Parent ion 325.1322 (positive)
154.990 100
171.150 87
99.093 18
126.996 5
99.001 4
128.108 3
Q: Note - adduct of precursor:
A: [M+H]+
Q: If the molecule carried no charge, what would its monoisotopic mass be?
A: 324.1241
Q: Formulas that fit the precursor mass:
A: C15H13FN8 (+0.6 ppm), C13H22ClFN2O4 (-0.9 ppm), C16H21ClN2O3 (+2.6 ppm), C12H14F2N8O (-2.9 ppm); 50 CHNOPSFCl formulas within 10 ppm
Q: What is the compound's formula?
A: C16H21ClN2O3
Q: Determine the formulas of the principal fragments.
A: 171.150 C9H19N2O+; 154.990 C7H4ClO2+; 126.996 C6H4ClO+; 99.093 C5H11N2+; 99.001 C5H4Cl+
Q: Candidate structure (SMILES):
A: C1OCCC1CN1CCN(C(=O)c2ccc(Cl)cc2O)CC1
Q: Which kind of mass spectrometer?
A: Bruker timsTOF Pro 2
Q: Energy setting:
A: 40 eV
Q: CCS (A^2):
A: 179.0
